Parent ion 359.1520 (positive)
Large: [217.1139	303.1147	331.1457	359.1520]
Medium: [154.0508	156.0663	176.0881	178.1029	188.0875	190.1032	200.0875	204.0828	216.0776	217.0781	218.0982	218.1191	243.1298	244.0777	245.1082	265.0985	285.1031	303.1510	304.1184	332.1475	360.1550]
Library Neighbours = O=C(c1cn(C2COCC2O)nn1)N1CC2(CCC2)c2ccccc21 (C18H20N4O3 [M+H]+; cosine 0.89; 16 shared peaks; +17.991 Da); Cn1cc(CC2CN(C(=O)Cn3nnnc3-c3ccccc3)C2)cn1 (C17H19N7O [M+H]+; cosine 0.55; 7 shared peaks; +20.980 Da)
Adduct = [M+H]+
Neutral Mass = 358.1441
Candidate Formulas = C15H28F2O3S2 (-0.2 ppm), C18H19FN4O3 (+1.7 ppm), C15H29ClFO4P (-8.0 ppm); 77 CHNOPSFCl formulas within 10 ppm
Formula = C18H19FN4O3
Fragments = 204.0828 C12H11FNO+; 188.0875 C12H11FN+; 178.1029 C11H13FN+; 176.0881 C11H11FN+
Rdbe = 11
Smiles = O=C(c1cn(C2COCC2O)nn1)N1CC2(CCC2)c2c(F)cccc21
Instrument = Bruker timsTOF Pro 2
Collision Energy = 20 eV
Ccs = 183.6
